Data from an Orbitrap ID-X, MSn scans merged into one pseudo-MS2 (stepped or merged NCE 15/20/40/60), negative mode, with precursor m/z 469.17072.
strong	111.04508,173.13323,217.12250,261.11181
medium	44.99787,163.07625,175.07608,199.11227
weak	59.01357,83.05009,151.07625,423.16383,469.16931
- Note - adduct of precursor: [M+HCOO]-
- What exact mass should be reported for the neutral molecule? 424.1733
- Formulas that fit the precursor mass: C17H28Cl2F2N6 (+1.1 ppm), C15H21FN10O4 (-1.4 ppm), C21H28O9 (-1.9 ppm); 87 CHNOPSFCl formulas within 5 ppm
- Predicted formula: C21H28O9
- Give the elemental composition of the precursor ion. C22H29O11-
- Annotate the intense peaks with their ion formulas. 261.11181 C15H17O4-; 217.12250 C14H17O2-; 173.13323 C13H17-
- How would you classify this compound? Lipids and lipid-like molecules > Prenol lipids > Terpene lactones
- Assign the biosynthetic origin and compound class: Terpenoids; Sesquiterpenoids
- SMILES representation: C=C1C(=O)OC2C=C(C)CCC=C(C(=O)OC3OC(CO)C(O)C(O)C3O)CCC12
- So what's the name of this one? Ainsliaside B
- Most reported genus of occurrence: Taraxacum
